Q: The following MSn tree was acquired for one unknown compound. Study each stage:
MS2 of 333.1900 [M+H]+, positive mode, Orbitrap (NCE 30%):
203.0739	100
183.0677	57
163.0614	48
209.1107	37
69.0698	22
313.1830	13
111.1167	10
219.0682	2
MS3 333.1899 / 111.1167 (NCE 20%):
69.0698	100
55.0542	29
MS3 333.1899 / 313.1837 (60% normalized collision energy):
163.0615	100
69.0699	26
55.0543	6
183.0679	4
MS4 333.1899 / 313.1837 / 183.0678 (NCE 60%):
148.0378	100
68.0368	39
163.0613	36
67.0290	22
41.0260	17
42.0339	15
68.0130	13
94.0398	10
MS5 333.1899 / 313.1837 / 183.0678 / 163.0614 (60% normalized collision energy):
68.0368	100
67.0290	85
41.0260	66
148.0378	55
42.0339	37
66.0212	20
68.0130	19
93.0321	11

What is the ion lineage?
C15H24F3N4O+, minus C7H9F3N4O gives C8H15+
C15H24F3N4O+, minus FH gives C15H23F2N4O+, minus C8H15F gives C7H8FN4O+, minus FH gives C7H7N4O+
Question: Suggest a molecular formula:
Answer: C15H23F3N4O
Question: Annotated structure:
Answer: CC(C1CCCCC1)N(C)C(=O)Nc1cn(C)nc1C(F)(F)F
Question: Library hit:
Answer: 1-(1-cyclohexylethyl)-1-methyl-3-[1-methyl-3-(trifluoromethyl)-1H-pyrazol-4-yl]urea
